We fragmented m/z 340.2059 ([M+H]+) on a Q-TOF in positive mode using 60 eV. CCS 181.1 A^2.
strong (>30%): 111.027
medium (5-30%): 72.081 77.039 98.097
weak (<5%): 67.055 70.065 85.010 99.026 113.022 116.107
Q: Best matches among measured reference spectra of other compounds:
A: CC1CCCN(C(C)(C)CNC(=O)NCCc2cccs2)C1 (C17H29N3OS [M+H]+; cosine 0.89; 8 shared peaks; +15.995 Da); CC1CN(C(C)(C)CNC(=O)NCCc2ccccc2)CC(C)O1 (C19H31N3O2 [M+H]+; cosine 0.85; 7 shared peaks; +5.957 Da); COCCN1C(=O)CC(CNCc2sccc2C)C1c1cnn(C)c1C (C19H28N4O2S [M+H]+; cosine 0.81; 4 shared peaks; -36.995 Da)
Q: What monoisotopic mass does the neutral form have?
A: 339.1980
Q: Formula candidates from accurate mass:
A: C10H29N9S2 (-0.3 ppm), C17H29N3O2S (+1.7 ppm), C14H28ClF2N5 (-4.4 ppm), C19H30ClNO2 (+6.2 ppm), C10H26FN9OS (+6.2 ppm); 27 CHNOPSFCl formulas within 10 ppm
Q: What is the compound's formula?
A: C17H29N3O2S
Q: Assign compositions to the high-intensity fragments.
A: 111.027 C6H7S+; 98.097 C6H12N+; 72.081 C4H10N+
Q: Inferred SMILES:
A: CC1CN(C(C)(C)CNC(=O)NCCc2cccs2)CC(C)O1
